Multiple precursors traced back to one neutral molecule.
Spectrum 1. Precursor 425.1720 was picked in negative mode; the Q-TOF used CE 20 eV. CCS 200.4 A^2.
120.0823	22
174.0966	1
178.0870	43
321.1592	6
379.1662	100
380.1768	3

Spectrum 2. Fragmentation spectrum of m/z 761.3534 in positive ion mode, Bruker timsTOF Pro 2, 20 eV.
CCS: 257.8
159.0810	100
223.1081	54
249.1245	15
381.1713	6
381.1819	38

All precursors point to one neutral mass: 380.1738 from 425.1720 as [M+HCOO]-; 380.1731 from 761.3534 as [2M+H]+.
formula	C22H24N2O4
fragments	from the [M+HCOO]- precursor, 379.1662 C22H23N2O4-, 321.1592 C20H21N2O2-, 178.0870 C10H12NO2-, 120.0823 C8H10N-
smiles	CNC(=O)COc1cccc(CC(=O)NC(C)c2oc3ccccc3c2C)c1
name	N-methyl-2-[3-({[(1S)-1-(3-methyl-1-benzofuran-2-yl)ethyl]carbamoyl}methyl)phenoxy]acetamide
